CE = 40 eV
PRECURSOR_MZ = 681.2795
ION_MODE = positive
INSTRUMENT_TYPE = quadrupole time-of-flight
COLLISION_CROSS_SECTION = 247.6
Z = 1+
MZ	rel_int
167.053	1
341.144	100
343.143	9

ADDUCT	[2M+H]+
FORMULA	C18H20N4OS
PRECURSOR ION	C36H41N8O2S2+
NAME	N-{[3-methoxy-4-(methylsulfanyl)phenyl]methyl}-3-(4-methyl-4H-1,2,4-triazol-3-yl)aniline
SMILES	COc1cc(CNc2cccc(-c3nncn3C)c2)ccc1SC
